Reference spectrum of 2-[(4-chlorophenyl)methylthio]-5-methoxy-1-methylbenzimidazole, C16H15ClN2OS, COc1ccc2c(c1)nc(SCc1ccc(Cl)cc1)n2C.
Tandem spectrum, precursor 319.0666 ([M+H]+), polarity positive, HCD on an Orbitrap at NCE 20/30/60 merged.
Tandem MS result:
strong (>30%): 125.015 319.066
medium (5-30%): 179.027 180.984 194.051
weak (<5%): 89.038 162.973 240.987
